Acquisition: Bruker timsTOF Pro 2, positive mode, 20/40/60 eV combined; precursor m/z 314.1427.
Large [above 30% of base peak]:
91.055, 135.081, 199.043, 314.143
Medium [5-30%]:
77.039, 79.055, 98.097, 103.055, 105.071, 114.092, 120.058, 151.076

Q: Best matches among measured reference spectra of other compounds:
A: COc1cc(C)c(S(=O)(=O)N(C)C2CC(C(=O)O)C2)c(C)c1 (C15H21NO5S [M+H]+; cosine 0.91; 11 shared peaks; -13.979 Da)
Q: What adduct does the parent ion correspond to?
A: [M+H]+
Q: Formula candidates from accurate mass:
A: C13H17F2N5O2 (+1.3 ppm), C15H23NO4S (+2.1 ppm), C10H24ClN5O2S (+4.8 ppm); 32 CHNOPSFCl formulas within 10 ppm
Q: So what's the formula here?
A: C15H23NO4S
Q: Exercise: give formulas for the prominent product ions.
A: 199.043 C9H11O3S+, 135.081 C9H11O+, 105.071 C8H9+, 91.055 C7H7+, 77.039 C6H5+
Q: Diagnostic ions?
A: 77.039 = phenyl
Q: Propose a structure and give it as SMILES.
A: C1(CO)CN(S(=O)(=O)c2cc(C)c(OC)cc2C)CC1C
